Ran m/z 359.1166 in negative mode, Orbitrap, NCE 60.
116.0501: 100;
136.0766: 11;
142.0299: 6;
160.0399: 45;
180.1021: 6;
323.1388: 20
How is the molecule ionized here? [M+Cl]-. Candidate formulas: C19H20N2O3 (-0.6 ppm), C9H18F2N8O3 (+0.6 ppm), C16H24ClF3O (+1.3 ppm), C11H22ClFN6O2 (-1.5 ppm), C14H23F3N2OS (-3.5 ppm); 21 CHNOPSFCl formulas within 5 ppm. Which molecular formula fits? C19H20N2O3. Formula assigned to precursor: C19H20ClN2O3-. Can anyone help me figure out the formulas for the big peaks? 323.1388 C19H19N2O3-, 160.0399 C9H6NO2-, 142.0299 C9H4NO-, 136.0766 C8H10NO-, 116.0501 C8H6N-. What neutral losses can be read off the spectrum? ClH (hydrogen chloride) to 323.1388. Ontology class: Indoles and derivatives / Indolecarboxylic acids and derivatives. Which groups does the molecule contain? ester; ketone; tertiary amine; benzene ring; indole; piperidine. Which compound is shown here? dolasetron. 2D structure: O=C(OC1CC2CC3CC(C1)N2CC3=O)c1c[nH]c2ccccc12.
